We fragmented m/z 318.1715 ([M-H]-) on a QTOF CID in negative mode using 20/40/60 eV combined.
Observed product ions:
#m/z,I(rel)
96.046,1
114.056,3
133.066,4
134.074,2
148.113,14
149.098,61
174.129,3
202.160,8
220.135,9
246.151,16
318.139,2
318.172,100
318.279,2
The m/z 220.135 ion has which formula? C13H18NO2-
Which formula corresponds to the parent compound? C18H25NO4
Q: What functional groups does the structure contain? carboxylic acid; amide; benzene ring
Which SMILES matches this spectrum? c1(OC(C)C(=O)NC2CC(C(=O)O)C2)ccc(C(C)(C)C)cc1
